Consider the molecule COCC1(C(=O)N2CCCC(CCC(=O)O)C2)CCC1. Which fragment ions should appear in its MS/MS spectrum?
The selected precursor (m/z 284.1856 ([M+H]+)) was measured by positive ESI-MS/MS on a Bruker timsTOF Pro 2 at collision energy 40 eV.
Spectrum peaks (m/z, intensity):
224.165 56 C13H22NO2+
140.108 72 C8H14NO+
138.092 43 C8H12NO+
99.081 99 C6H11O+
96.081 100 C6H10N+
95.086 60 C7H11+
95.049 66 C6H7O+
67.055 40 C5H7+
Ion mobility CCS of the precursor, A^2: 162.9
